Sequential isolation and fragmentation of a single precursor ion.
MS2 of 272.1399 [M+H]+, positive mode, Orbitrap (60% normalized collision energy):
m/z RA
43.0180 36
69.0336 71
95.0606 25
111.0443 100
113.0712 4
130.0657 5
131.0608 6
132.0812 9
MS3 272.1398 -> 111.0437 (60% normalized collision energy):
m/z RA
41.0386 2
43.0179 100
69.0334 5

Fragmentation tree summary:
C15H18N3O2+ -(C9H11N3)-> C6H7O2+
1. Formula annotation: C15H17N3O2
2. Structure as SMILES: CC1=C(C(=O)N(C)Cc2nc3ccccc3[nH]2)CCO1
